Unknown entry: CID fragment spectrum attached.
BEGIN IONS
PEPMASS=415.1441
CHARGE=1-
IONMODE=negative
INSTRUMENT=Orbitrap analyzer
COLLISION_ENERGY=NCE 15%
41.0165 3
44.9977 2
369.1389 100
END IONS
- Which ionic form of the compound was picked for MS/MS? [M+HCOO]-
- Suggest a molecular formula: C19H22N4O2S
- Resolved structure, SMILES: COc1ccc2[nH]cc(CC(=O)NC3CCN(c4nccs4)CC3)c2c1
- What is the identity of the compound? 2-(5-methoxy-1H-indol-3-yl)-N-[1-(1,3-thiazol-2-yl)piperidin-4-yl]acetamide
